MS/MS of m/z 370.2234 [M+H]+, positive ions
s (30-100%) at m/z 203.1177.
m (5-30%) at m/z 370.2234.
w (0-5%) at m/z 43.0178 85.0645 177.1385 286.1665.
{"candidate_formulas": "C16H32FNO7 (-0.4 ppm), C12H31N7O4S (+0.8 ppm), C20H27N5O2 (-1.0 ppm), C15H30F3N5S (-3.5 ppm), C13H32FN7S2 (+4.5 ppm); 17 CHNOPSFCl formulas within 5 ppm", "formula": "C20H27N5O2", "fragments": "203.1177 C12H15N2O+; 177.1385 C11H17N2+", "smiles": "CC1CCN(c2ccc(C(=O)Nc3cnn(CC4CCCO4)c3)cn2)CC1", "instrument": "Orbitrap ID-X", "collision_energy": "45% (normalized)"}
